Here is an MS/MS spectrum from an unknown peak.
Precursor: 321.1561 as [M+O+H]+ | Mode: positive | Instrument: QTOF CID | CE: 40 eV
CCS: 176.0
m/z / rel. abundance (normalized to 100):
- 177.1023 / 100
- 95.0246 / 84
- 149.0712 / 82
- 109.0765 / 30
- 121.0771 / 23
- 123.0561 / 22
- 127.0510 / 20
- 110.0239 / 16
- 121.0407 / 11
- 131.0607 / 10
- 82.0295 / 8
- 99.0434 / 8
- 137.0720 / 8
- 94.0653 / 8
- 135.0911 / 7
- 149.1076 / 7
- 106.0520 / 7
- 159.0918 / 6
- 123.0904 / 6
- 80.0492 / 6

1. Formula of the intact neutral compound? C15H20N4O3
2. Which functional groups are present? amide; pyrazole
3. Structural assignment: CCn1nccc1C1OCCC1CNC(=O)c1cc(C)no1
